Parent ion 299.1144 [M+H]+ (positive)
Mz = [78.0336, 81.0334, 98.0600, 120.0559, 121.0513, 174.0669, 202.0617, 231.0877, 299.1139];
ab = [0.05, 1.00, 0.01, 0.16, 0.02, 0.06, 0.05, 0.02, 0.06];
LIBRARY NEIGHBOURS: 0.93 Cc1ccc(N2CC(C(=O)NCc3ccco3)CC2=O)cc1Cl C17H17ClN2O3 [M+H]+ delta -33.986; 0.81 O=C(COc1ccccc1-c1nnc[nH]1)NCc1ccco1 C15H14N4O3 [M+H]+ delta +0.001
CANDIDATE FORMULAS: C15H14N4O3 (+1.8 ppm), C14H19ClN2O3 (-4.3 ppm), C9H15N8O2P (+5.3 ppm), C15H14F4N2 (-7.3 ppm), C8H19N4O6P (+9.7 ppm); 38 CHNOPSFCl formulas within 10 ppm
FORMULA: C15H14N4O3
SMILES: O=C(CCc1nc(-c2ccccn2)no1)NCc1ccco1
INSTRUMENT: Bruker timsTOF Pro 2
COLLISION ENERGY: stepped 20/40/60 eV
CCS: 169.1
